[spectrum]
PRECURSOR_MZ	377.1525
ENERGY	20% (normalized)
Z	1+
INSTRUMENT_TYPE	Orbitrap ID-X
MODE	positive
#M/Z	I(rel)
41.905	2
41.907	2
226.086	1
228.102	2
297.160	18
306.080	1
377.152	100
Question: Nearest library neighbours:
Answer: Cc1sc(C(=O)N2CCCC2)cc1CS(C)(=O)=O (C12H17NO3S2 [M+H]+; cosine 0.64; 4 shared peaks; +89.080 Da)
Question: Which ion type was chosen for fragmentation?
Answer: [M+H]+
Question: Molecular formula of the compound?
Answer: C19H24N2O4S
Question: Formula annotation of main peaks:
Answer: 297.160 C18H21N2O2+
Question: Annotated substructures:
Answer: amide; sulfone; tertiary amine; benzene ring; pyrrolidine; furan
Question: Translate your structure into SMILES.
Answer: CS(=O)(=O)Cc1c(C(=O)N2CCC(N3CCCC3)C2)oc2ccccc12
